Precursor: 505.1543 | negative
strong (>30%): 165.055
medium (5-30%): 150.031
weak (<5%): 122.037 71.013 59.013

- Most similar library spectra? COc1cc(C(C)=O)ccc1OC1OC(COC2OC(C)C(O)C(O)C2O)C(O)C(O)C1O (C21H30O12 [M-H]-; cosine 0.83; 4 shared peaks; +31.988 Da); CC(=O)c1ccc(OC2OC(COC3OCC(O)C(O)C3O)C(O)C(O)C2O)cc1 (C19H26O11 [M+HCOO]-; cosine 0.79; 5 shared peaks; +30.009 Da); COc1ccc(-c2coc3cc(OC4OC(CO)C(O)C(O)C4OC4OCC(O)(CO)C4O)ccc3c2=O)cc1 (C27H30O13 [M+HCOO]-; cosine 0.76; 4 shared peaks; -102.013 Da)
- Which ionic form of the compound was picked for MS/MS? [M+HCOO]-
- Neutral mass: 460.1581
- Candidate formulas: C13H25FN6O11 (-0.9 ppm), C15H19F3N10O4 (+3.9 ppm), C20H28O12 (-4.3 ppm); 146 CHNOPSFCl formulas within 5 ppm
- Which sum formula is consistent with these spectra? C20H28O12
- Note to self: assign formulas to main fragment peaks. 165.055 C9H9O3-; 150.031 C8H6O3-
- What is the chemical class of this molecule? Organooxygen compounds
- Functional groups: ketone; alcohol; methoxy; glycoside; benzene ring
- Compound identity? Paeonolide
- Write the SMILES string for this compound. COc1ccc(C(C)=O)c(OC2OC(COC3OCC(O)C(O)C3O)C(O)C(O)C2O)c1
- Instrument: Orbitrap ID-X
- Which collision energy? 60% (normalized)
